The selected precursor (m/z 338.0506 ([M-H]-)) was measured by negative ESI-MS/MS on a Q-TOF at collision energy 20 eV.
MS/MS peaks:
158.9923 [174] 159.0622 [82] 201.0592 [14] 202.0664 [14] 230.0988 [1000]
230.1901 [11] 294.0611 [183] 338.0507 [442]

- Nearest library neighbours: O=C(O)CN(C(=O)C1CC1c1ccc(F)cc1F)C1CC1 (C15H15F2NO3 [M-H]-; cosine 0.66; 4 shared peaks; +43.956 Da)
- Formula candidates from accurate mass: C15H14FNO5S (+0.6 ppm), C9H16F3NO7S (-6.1 ppm), C15H11F2NO6 (+7.2 ppm), C11H5F4N9 (-7.5 ppm), C13H13F4NO3S (+7.8 ppm); 94 CHNOPSFCl formulas within 10 ppm
- So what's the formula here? C15H14FNO5S
- What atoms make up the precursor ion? C15H13FNO5S-
- Which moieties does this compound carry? carboxylic acid, phenol, aniline nitrogen, sulfonamide, benzene ring, aryl fluoride
- Top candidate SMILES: CCN(c1cccc(O)c1)S(=O)(=O)c1cc(F)cc(C(=O)O)c1
- Structure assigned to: 3-[ethyl(3-hydroxyphenyl)sulfamoyl]-5-fluorobenzoic acid
